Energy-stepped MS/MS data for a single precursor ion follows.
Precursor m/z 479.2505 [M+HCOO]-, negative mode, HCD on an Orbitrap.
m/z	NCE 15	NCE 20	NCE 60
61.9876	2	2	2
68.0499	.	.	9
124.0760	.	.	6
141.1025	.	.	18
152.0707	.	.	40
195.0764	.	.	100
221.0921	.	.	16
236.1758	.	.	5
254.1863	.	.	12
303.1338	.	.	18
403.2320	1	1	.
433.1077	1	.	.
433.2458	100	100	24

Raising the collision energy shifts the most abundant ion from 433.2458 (C22H33N4O5-) to 195.0764 (C9H11N2O3-).
Main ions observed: 433.2458 C22H33N4O5-; 303.1338 C16H19N2O4-; 254.1863 C13H24N3O2-; 221.0921 C11H13N2O3-; 195.0764 C9H11N2O3-; 152.0707 C8H10NO2-; 141.1025 C7H13N2O-
Formula: C22H34N4O5
Assigned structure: COC(=O)c1c(C)[nH]c(C(=O)N2CCC(CC(=O)NCCN3CCOCC3)CC2)c1C
